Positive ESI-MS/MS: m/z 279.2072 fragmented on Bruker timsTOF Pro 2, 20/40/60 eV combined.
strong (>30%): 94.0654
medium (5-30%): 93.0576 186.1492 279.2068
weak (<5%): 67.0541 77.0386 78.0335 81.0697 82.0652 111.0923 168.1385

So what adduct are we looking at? [M+H]+. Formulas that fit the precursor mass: C9H26N8S (-0.7 ppm), C16H26N2O2 (+1.8 ppm), C13H27FN2O3 (-2.3 ppm), C15H31ClO2 (-4.8 ppm), C11H27ClN6 (+4.9 ppm); 7 CHNOPSFCl formulas within 10 ppm. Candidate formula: C16H26N2O2. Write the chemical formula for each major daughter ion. 186.1492 C10H20NO2+; 94.0654 C6H8N+; 93.0576 C6H7N+; 77.0386 C6H5+. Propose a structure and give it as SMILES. O=C(NCCc1ccc[nH]1)C(O)C1CCCCCCC1.
